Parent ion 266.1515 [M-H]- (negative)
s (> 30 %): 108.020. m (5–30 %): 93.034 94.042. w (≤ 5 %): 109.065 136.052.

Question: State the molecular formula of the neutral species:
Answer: C13H21N3O3
Question: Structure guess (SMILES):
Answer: COCCn1cc(NC(=O)C2CCOC(C)C2)cn1
Question: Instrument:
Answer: Bruker timsTOF Pro 2
Question: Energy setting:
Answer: 60 eV
Question: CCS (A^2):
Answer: 169.9
